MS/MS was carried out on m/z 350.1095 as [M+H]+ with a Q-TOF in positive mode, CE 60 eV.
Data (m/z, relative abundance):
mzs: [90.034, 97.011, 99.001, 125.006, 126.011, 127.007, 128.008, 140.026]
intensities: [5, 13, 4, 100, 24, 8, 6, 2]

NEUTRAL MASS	349.1016
FORMULA	C17H20ClN3OS
SMILES	Cc1ccc(C(=O)NC2CCN(Cc3ccncc3Cl)CC2)s1
